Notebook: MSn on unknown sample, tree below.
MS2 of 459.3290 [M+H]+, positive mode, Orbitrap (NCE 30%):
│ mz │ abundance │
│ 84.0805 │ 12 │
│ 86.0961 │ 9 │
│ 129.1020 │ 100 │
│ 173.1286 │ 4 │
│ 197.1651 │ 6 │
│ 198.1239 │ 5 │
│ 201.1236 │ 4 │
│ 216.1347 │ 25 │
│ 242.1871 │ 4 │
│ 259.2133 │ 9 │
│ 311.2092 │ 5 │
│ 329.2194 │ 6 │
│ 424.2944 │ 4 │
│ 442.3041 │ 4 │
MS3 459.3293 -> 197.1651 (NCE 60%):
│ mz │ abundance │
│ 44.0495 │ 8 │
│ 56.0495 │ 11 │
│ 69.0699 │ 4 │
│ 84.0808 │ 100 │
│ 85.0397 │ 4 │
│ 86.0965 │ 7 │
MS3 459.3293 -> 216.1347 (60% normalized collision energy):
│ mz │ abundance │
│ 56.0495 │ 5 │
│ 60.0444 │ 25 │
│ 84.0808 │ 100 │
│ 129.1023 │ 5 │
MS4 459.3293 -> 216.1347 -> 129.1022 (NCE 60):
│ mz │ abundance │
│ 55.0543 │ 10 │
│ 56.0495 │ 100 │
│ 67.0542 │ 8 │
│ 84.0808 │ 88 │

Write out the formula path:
C21H43N6O5+ -(C10H22N4O4)-> C11H21N2O+
C21H43N6O5+ -(C12H25N3O2)-> C9H18N3O3+ -(C3H5NO2)-> C6H13N2O+
{"formula": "C21H42N6O5", "name": "LSKL, Inhibitor of Thrombospondin (TSP-1)", "smiles": "C(C)(C)CC(N)C(=O)NC(CO)C(=O)NC(CCCCN)C(=O)NC(CC(C)C)C(N)=O"}
